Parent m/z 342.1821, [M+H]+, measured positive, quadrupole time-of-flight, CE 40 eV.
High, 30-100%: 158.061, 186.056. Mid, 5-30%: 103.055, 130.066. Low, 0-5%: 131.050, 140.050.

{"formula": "C19H23N3O3", "smiles": "CCC(=O)NC1CCCN(C(=O)c2ccc(-c3ccco3)nc2C)C1"}
